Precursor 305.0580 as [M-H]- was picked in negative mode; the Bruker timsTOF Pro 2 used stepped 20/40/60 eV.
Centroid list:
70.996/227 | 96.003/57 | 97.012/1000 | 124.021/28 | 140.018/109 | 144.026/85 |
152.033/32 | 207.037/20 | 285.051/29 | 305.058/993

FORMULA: C12H13F3N2O2S
SMILES: Cc1ccsc1C(=O)NC1CC(=O)N(CC(F)(F)F)C1
NAME: 3-methyl-N-[5-oxo-1-(2,2,2-trifluoroethyl)pyrrolidin-3-yl]thiophene-2-carboxamide
